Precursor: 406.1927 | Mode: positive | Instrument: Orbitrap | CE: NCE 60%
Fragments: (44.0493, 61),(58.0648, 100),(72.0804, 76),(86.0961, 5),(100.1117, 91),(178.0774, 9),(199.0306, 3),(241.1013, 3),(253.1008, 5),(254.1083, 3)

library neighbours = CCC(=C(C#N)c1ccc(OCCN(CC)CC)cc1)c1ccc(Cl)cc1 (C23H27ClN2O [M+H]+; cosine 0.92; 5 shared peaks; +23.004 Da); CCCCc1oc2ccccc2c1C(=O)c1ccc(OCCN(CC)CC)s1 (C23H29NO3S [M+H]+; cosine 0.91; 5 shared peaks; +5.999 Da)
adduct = [M+H]+
neutral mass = 405.1859
formula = C26H28ClNO
fragments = 253.1008 C20H13+, 199.0306 C13H8Cl+, 178.0774 C14H10+, 100.1117 C6H14N+, 86.0961 C5H12N+, 72.0804 C4H10N+, 58.0648 C3H8N+, 44.0493 C2H6N+
class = Phenylpropanoids and polyketides / Stilbenes
name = Enclomiphene
smiles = ClC(=C(c1ccccc1)c1ccc(OCCN(CC)CC)cc1)c1ccccc1
